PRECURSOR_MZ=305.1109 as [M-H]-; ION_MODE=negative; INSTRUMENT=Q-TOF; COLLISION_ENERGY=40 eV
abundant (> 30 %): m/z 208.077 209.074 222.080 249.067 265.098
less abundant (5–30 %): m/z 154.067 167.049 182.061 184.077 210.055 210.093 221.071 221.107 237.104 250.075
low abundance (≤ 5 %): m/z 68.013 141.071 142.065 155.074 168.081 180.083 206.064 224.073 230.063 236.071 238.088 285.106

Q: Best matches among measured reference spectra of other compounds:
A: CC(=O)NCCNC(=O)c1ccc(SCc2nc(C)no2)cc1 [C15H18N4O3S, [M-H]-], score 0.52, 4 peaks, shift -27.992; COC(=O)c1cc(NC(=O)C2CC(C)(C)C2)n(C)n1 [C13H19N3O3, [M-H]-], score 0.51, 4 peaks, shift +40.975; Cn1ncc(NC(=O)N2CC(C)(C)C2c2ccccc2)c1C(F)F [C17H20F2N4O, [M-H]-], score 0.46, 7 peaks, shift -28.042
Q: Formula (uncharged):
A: C16H16F2N2O2
Q: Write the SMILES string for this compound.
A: Cc1[nH]c(=O)c(C(=O)N(C)CC(F)F)cc1-c1ccccc1
Q: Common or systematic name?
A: N-(2,2-difluoroethyl)-N,6-dimethyl-2-oxo-5-phenyl-1,2-dihydropyridine-3-carboxamide
